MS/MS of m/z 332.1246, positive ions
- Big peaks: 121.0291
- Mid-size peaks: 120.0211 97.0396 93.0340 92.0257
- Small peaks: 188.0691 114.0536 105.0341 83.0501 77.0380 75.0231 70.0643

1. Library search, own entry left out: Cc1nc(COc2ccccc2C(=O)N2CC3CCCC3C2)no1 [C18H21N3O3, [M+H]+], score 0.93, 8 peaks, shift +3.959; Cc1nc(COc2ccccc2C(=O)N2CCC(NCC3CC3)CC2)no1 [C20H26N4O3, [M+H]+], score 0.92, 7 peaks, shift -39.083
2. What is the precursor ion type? [M+H]+
3. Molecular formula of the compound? C16H17N3O5
4. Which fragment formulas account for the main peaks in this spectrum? 121.0291 C7H5O2+, 97.0396 C4H5N2O+, 93.0340 C6H5O+, 77.0380 C6H5+
5. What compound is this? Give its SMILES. Cc1nc(COc2ccccc2C(=O)N2CCC(C(=O)O)C2)no1
6. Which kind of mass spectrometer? Bruker timsTOF Pro 2
7. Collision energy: 60 eV
8. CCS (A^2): 173.2
